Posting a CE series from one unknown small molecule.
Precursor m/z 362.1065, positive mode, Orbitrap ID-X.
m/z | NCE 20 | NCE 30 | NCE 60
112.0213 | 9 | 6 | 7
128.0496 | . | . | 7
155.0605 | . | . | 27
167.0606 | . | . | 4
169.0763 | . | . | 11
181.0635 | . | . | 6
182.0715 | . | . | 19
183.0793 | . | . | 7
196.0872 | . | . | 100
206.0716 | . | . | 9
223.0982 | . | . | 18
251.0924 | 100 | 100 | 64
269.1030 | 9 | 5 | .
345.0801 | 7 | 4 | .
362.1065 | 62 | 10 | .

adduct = [M+H]+
fragments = 251.0924 C14H11N4O+; 223.0982 C13H11N4+
formula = C19H15N5OS
smiles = C1(=O)NC(c2cccs2)Nc2nc3c(cc21)c(C)nn3-c1ccccc1
